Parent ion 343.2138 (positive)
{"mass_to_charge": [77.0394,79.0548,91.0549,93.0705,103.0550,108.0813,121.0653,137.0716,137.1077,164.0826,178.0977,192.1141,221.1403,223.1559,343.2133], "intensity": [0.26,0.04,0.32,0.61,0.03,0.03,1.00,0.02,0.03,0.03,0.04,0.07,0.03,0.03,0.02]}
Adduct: [M+H]+
Neutral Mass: 342.2056
Candidate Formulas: C9H27FN10OS (-2.6 ppm), C19H26N4O2 (+2.8 ppm), C24H26N2 (-9.0 ppm), C9H30N10S2 (-9.1 ppm); 33 CHNOPSFCl formulas within 10 ppm
Formula: C19H26N4O2
Fragments: 192.1141 C10H14N3O+; 178.0977 C9H12N3O+; 121.0653 C8H9O+; 108.0813 C7H10N+; 93.0705 C7H9+; 91.0549 C7H7+; 79.0548 C6H7+; 77.0394 C6H5+
Smiles: Cc1noc(C23CCN(C)CC2CN(Cc2ccc(CO)cc2)C3)n1
Instrument: Bruker timsTOF Pro 2
Collision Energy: 40 eV
Ccs: 185.5
